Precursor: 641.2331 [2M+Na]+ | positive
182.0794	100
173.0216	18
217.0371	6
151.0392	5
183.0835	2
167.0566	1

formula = C15H19NO6
fragments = 182.0794 C7H13NNaO3+, 173.0216 C8H6NaO3+, 151.0392 C8H7O3+
smiles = COc1ccc(C(=O)OC(C)C(=O)N2CCOCC2)c(O)c1
instrument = Bruker timsTOF Pro 2
collision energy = 60 eV
ccs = 243.2
